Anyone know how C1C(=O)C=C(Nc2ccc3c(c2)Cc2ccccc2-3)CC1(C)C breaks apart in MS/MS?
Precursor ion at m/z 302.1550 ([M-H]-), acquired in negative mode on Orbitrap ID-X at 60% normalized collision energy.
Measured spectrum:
Peak m/z	Relative intensity
57.034	114
79.054	29
97.065	23
122.060	20
179.085	122
180.080	1000
204.080	101
218.095	24
220.111	71
244.111	86
260.142	47
286.122	204
302.153	175
